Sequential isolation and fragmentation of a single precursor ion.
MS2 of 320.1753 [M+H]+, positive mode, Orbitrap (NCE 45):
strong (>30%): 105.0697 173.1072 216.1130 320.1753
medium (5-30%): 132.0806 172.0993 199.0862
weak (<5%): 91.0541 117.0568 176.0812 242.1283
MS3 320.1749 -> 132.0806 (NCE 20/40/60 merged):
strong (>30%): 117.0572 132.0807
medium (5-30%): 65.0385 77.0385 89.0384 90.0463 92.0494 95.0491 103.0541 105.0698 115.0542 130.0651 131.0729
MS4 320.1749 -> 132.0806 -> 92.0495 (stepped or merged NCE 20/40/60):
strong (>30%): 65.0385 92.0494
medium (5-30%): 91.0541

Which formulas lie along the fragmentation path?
C20H22N3O+ -(C11H12N2O)-> C9H10N+ -(C3H4)-> C6H6N+
1. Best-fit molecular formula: C20H21N3O
2. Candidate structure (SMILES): Cc1cc(C)n(-c2ccc(C(=O)NC(C)c3ccccc3)cc2)n1
